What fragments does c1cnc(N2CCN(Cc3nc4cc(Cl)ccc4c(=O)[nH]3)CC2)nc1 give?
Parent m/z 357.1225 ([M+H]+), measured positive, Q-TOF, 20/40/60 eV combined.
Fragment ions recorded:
357.1228:44[C17H18ClN6O+] 177.1143:100[C9H13N4+] 162.0906:8 148.0875:75[C8H10N3+] 122.0717:50[C6H8N3+] 120.0559:6[C6H6N3+] 82.0651:8[C5H8N+] 79.0292:6[C4H3N2+]
CCS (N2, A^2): 186.2
